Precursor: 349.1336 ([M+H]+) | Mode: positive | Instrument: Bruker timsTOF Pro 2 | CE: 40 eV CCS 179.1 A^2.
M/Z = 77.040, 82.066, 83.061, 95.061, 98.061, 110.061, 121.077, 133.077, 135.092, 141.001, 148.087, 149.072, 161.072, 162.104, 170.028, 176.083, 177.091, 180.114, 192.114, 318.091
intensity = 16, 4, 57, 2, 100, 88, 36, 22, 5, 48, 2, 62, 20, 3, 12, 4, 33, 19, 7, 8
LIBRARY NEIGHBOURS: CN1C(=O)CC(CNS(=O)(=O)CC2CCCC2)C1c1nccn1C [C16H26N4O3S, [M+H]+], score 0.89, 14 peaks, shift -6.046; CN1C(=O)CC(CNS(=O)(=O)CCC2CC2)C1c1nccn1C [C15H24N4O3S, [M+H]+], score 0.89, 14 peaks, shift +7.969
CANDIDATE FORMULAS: C24H16N2O (+0.2 ppm), C16H20N4O3S (+2.0 ppm), C12H22ClN6O2P (+9.4 ppm); 88 CHNOPSFCl formulas within 10 ppm
FORMULA: C16H20N4O3S
PRECURSOR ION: C16H21N4O3S+
FRAGMENTS: 149.072 C8H9N2O+; 110.061 C6H8NO+; 98.061 C5H8NO+
DIAGNOSTIC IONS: 77.040 = phenyl
SMILES: CN1C(=O)CC(CNS(=O)(=O)c2ccccc2)C1c1nccn1C
